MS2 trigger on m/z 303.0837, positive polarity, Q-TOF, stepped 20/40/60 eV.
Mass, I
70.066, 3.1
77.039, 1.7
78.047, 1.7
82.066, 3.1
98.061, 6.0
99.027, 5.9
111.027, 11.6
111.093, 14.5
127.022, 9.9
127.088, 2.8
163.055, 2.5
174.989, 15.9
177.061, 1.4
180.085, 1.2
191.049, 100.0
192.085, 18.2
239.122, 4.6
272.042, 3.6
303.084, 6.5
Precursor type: [M+H]+
What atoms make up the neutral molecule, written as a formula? C12H18N2O3S2
Structural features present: amide, sulfonamide, pyrrolidine, thiophene
Elucidated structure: CNC(=O)C1CCN(S(=O)(=O)c2sc(C)cc2C)C1
